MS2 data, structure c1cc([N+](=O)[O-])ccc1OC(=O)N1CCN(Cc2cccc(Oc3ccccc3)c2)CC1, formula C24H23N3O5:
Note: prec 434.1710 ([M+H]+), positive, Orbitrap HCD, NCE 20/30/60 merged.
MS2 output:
high at m/z 183.0807 [C13H11O+].
mid at m/z 153.0699 [C12H9+]; 155.0855 [C12H11+]; 165.0700 [C13H9+]; 168.0571 [C12H8O+]; 434.1718 [C24H24N3O5+].
low at m/z 115.0541 [C9H7+]; 129.0698 [C10H9+]; 154.0777 [C12H10+]; 182.0729 [C13H10O+].
